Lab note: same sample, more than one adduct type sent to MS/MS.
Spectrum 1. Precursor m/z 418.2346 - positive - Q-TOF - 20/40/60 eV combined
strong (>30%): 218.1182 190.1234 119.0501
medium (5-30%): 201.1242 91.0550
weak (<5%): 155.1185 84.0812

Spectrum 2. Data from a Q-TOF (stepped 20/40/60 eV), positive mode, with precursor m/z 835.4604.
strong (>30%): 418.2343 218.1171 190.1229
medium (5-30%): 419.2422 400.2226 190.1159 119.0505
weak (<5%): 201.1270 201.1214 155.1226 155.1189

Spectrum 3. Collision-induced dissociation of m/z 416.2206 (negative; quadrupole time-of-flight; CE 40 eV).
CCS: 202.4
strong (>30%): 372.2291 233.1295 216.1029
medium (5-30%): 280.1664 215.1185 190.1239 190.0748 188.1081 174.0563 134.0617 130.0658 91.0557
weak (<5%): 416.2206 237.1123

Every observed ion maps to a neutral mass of 417.2273 from 418.2346 as [M+H]+, 417.2266 from 835.4604 as [2M+H]+, 417.2279 from 416.2206 as [M-H]-.
Question: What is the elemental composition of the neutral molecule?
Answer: C22H31N3O5
Question: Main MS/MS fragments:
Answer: from the [M+H]+ precursor, 218.1182 C13H16NO2+, 201.1242 C9H17N2O3+, 190.1234 C12H16NO+, 119.0501 C8H7O+, 91.0550 C7H7+
Question: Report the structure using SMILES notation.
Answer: O=C(O)C(C(C)C)N1CCC(NC(=O)C(NC(=O)c2ccc(C)cc2)C(C)C)C1=O
Question: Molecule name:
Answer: 3-methyl-2-(3-{3-methyl-2-[(4-methylphenyl)formamido]butanamido}-2-oxopyrrolidin-1-yl)butanoic acid
